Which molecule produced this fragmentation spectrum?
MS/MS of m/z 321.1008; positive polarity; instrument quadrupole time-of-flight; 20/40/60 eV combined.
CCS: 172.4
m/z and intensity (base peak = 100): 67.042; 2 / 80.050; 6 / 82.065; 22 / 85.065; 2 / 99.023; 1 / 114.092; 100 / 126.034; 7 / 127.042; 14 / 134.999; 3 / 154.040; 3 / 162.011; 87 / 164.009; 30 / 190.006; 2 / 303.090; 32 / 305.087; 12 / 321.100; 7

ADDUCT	[M+H]+
PRECURSOR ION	C16H18ClN2O3+
FORMULA	C16H17ClN2O3
RDBE	9
GROUPS	amide, alcohol, methoxy, benzene ring, pyridine, pyrrolidine, aryl chloride
SMILES	COC1CC(CO)N(C(=O)c2ccc3ccc(Cl)cc3n2)C1
